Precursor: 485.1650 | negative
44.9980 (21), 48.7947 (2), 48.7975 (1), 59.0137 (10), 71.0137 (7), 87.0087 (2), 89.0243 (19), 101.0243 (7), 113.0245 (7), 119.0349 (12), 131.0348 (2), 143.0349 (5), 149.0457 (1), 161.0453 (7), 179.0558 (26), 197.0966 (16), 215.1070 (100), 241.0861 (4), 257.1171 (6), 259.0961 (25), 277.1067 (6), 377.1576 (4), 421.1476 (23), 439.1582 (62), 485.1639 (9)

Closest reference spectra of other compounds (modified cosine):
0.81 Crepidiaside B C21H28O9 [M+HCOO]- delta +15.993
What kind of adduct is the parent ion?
[M+HCOO]-
Possible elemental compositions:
C17H27ClF6N2O2 (+0.6 ppm), C23H22F2N4O3 (+1.8 ppm), C21H28O10 (-3.3 ppm), C17H32N2O7S2 (+3.9 ppm), C23H22F6N2 (-4.4 ppm); 115 CHNOPSFCl formulas within 5 ppm
Which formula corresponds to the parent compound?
C21H28O10
Precursor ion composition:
C22H29O12-
For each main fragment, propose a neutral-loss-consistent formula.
439.1582 C21H27O10-; 215.1070 C14H15O2-; 179.0558 C6H11O6-
State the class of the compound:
Organooxygen compounds / Carbohydrates and carbohydrate conjugates
Which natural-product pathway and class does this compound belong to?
Terpenoids > Sesquiterpenoids
What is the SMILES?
CC1=C2C(=O)C=C(COC3OC(CO)C(O)C(O)C3O)C2C2OC(=O)C(C)C2C(O)C1
Which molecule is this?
Cichorioside B
Most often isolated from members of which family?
Asteraceae
Which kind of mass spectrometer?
Orbitrap ID-X
Which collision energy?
NCE 20%
